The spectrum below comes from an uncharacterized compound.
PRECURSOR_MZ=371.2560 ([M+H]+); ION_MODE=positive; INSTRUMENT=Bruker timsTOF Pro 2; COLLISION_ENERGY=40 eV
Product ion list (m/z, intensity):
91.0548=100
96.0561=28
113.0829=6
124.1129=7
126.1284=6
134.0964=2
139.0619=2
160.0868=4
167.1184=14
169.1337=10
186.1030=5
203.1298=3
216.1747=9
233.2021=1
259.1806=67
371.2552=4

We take [M+H]+, so the intact neutral weighs 371.2560 - 1.0073 = 370.2487 Da.
Entry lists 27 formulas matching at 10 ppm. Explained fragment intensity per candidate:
C17H31FN6O2 -1.4 ppm, 70%
C20H30N6O +1.7 ppm, 100%
C18H35N4O2P -2.8 ppm, 70%
C20H35FN2OS +8.9 ppm, 71%
Second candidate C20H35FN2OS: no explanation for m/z 139.0619. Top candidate C20H30N6O: C5H7N4O+.
Going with C20H30N6O here - most fragments fit it, +1.7 ppm off, RDBE 9.
Consistent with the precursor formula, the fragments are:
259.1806 C16H23N2O+, loss of C4H8N4
169.1337 C9H17N2O+, loss of C11H14N4
167.1184 C9H15N2O+, loss of C11H16N4
96.0561 C4H6N3+, loss of C16H25N3O
91.0548 C7H7+, loss of C13H24N6O; benzyl/tropylium
Putative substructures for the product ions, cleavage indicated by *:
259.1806 *C(=O)NCC1(CC)CCN(Cc2ccccc2)CC1
169.1337 *C(=O)NCC1(CC)CCN(*)CC1
167.1184 *C(=O)NCC1(CC)CCN(*)CC1
96.0561 *C(C)c1nc[nH]n1
The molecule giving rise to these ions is CCC1(CNC(=O)NC(C)c2nc[nH]n2)CCN(Cc2ccccc2)CC1 (C20H30N6O).
